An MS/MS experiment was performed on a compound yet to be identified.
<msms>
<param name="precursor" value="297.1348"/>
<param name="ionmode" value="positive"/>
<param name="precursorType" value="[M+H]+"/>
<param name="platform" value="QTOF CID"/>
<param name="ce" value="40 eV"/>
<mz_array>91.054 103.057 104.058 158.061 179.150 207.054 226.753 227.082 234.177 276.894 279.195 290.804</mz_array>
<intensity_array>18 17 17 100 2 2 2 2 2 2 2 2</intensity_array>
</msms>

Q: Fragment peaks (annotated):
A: 158.061 C10H8NO+
Q: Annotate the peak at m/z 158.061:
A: C10H8NO+
Q: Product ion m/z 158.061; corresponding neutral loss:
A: C6H9N3O
Q: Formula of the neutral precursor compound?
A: C16H16N4O2
Q: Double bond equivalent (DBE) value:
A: 11
Q: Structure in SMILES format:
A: Cc1ccc2cc(C(=O)NCc3nnc(C4CC4)o3)[nH]c2c1
